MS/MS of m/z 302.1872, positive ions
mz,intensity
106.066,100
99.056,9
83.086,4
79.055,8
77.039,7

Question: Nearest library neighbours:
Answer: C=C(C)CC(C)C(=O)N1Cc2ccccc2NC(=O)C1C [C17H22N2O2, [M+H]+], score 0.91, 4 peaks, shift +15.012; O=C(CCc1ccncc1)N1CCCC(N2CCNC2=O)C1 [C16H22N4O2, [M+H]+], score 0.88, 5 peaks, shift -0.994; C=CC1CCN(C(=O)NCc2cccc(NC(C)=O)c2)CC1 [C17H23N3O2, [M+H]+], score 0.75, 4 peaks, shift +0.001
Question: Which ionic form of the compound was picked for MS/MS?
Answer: [M+H]+
Question: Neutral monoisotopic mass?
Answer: 301.1790
Question: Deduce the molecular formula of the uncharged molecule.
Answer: C17H23N3O2
Question: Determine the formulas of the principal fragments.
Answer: 106.066 C7H8N+; 99.056 C4H7N2O+; 83.086 C6H11+; 79.055 C6H7+; 77.039 C6H5+
Question: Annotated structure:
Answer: O=C(CC1CCCC1)Nc1ccccc1CN1CCNC1=O
Question: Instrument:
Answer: Bruker timsTOF Pro 2
Question: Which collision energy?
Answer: 60 eV
Question: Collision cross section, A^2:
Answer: 173.4
